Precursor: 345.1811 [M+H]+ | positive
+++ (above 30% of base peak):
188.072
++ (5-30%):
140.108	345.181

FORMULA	C19H24N2O4
FRAGMENTS	188.072 C11H10NO2+; 140.108 C8H14NO+
SMILES	O=C(O)CCC1CCCCN1C(=O)c1ccc(N2CCCC2=O)cc1
INSTRUMENT	Bruker timsTOF Pro 2
COLLISION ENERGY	20 eV
CCS	186.5
